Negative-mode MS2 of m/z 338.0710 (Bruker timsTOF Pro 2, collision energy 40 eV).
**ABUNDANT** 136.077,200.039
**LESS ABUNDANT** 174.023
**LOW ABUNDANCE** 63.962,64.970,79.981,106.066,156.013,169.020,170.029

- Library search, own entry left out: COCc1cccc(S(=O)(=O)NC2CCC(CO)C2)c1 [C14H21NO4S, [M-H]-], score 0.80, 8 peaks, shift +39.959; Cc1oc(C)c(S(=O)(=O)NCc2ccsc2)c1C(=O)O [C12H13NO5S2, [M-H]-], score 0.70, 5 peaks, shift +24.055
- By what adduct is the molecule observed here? [M-H]-
- Which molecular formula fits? C15H17NO6S
- Write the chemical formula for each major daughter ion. 200.039 C8H10NO3S-, 174.023 C6H8NO3S-, 79.981 H2NO2S-
- Name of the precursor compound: 3-(methoxymethyl)-5-{[(2-methylfuran-3-yl)methyl]sulfamoyl}benzoic acid
- Candidate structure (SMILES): COCc1cc(C(=O)O)cc(S(=O)(=O)NCc2ccoc2C)c1
